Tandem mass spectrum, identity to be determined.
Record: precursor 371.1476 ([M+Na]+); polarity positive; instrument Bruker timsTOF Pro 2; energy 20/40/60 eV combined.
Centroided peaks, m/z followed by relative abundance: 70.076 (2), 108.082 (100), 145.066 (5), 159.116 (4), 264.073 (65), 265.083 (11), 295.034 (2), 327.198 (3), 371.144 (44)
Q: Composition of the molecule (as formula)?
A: C20H20N4O2
Q: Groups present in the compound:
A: amide; benzene ring; pyridine
Q: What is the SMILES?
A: c1(C(=O)NCc2ccc(C)n2C)cccc(NC(=O)c2cccnc2)c1
Q: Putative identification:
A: N-(3-{[(1,5-dimethyl-1H-pyrrol-2-yl)methyl]carbamoyl}phenyl)pyridine-3-carboxamide
